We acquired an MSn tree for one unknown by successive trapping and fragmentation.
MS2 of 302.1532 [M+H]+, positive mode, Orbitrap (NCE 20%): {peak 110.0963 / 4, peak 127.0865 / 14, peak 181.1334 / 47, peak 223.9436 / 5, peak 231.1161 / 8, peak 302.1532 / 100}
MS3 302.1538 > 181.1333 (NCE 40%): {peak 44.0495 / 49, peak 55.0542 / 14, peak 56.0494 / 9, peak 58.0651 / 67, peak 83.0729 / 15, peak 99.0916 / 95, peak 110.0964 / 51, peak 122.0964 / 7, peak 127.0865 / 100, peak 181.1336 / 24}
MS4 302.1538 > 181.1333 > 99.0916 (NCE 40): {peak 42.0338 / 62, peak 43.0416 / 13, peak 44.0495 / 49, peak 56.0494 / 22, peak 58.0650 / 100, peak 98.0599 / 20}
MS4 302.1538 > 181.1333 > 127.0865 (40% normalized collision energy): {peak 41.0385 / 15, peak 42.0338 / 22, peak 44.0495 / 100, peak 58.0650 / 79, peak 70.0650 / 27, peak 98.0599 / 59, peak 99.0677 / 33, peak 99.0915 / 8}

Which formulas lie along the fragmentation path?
C13H24N3O3S+ -(C3H7NO2S)-> C10H17N2O+ -(C5H6O)-> C5H11N2+
C13H24N3O3S+ -(C3H7NO2S)-> C10H17N2O+ -(C4H6)-> C6H11N2O+
Formula: C13H23N3O3S
Name: N-[1-(1-methyl-2-oxopyrrolidin-3-yl)piperidin-4-yl]cyclopropanesulfonamide
Smiles: N1(C2CCN(C)C2=O)CCC(NS(=O)(=O)C2CC2)CC1
